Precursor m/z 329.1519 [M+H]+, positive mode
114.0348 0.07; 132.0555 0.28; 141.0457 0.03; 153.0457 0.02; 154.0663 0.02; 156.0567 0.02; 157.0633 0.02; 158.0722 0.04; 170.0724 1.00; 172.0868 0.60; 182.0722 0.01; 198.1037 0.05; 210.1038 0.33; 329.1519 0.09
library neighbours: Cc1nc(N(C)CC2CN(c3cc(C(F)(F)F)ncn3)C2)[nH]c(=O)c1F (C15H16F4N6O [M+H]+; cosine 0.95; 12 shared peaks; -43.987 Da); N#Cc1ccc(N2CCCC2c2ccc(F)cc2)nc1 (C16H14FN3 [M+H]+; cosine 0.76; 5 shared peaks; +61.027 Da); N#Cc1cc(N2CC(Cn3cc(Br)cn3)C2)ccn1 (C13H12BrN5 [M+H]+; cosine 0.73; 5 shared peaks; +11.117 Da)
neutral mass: 328.1448
formula: C16H17FN6O
fragments: 210.1038 C10H13FN3O+, 198.1037 C9H13FN3O+, 172.0868 C10H10N3+, 170.0724 C7H9FN3O+, 158.0722 C6H9FN3O+, 132.0555 C7H6N3+
groups: nitrile, pyridine, pyrimidine, aryl fluoride
smiles: c1(C)nc(N(C)CC2CN(c3ccc(C#N)cn3)C2)[nH]c(=O)c1F
instrument: Orbitrap ID-X
collision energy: NCE 45%
